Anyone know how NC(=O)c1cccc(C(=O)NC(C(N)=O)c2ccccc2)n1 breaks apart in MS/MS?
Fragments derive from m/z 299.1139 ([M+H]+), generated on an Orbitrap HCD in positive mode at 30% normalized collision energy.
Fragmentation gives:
106.0652=0.03 140.0343=0.36 148.0506=0.03 167.0453=0.93 254.0929=1.00
